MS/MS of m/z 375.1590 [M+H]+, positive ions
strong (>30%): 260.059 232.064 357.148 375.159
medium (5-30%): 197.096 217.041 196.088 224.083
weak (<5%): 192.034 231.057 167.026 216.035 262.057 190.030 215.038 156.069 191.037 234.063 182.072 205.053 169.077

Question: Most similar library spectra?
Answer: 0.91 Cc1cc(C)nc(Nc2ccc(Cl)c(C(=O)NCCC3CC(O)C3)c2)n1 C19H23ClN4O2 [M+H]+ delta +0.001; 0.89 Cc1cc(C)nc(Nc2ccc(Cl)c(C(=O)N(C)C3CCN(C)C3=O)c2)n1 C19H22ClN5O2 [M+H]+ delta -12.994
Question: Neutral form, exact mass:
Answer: 374.1510
Question: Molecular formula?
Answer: C19H23ClN4O2
Question: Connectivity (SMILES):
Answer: Cc1cc(C)nc(Nc2ccc(Cl)c(C(=O)N3CCCC(C)(O)C3)c2)n1
Question: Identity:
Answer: 1-{2-chloro-5-[(4,6-dimethylpyrimidin-2-yl)amino]benzoyl}-3-methylpiperidin-3-ol
Question: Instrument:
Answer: Bruker timsTOF Pro 2
Question: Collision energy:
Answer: stepped 20/40/60 eV
Question: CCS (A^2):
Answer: 189.9
